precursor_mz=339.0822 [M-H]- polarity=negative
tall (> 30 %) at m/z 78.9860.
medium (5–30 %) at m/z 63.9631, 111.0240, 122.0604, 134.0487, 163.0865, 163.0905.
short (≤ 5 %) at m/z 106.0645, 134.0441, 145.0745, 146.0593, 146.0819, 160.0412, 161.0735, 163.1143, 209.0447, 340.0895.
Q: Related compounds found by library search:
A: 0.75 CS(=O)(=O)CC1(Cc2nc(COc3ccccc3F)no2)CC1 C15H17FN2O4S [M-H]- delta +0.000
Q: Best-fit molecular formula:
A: C15H17FN2O4S
Q: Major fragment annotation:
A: 163.0865 C9H11N2O-; 134.0487 C7H6N2O-; 122.0604 C7H8NO-; 78.9860 CH3O2S-; 63.9631 O2S-
Q: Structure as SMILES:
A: CS(=O)(=O)CC1(Cc2nc(COc3cccc(F)c3)no2)CC1
Q: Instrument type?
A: Bruker timsTOF Pro 2
Q: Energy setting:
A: 20 eV
Q: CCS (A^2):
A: 175.1
